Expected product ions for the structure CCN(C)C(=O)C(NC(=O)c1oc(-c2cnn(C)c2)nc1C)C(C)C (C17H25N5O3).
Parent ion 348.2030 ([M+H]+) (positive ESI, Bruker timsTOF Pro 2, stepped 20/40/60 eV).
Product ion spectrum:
(108.056, 14) (109.040, 13)(C5H5N2O+) (121.040, 3)(C6H5N2O+) (134.072, 8)(C7H8N3+) (162.067, 10)(C8H8N3O+) (164.083, 8)(C8H10N3O+) (190.062, 13)(C9H8N3O2+) (261.136, 100)(C13H17N4O2+) (289.130, 8)(C14H17N4O3+) (348.204, 30)(C17H26N5O3+)
